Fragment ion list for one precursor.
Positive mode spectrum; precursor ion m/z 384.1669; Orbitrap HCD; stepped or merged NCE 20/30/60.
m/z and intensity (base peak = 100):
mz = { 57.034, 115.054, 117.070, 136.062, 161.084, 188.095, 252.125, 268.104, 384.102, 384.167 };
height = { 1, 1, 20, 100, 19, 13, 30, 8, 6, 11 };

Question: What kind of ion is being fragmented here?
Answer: [M+H]+
Question: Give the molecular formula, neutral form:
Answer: C19H21N5O4
Question: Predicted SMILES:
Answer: OCC1OC(n2cnc3c(NC4CCc5ccccc54)ncnc32)C(O)C1O
